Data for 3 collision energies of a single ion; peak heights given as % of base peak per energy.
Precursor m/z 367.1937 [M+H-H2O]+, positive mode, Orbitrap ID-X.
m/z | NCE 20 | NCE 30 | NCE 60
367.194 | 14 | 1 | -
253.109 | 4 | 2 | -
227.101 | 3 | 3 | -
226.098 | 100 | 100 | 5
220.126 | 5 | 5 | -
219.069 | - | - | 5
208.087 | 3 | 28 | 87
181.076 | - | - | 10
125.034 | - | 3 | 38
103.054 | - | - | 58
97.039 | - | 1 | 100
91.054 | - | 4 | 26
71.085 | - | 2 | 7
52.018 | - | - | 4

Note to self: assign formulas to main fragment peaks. 226.098 C13H12N3O+, 208.087 C13H10N3+, 103.054 C8H7+, 91.054 C7H7+. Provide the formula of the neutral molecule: C19H25BN4O4. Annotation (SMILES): CC(C)CC(NC(=O)C(Cc1ccccc1)NC(=O)c1cnccn1)B(O)O. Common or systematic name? Bortezomib.
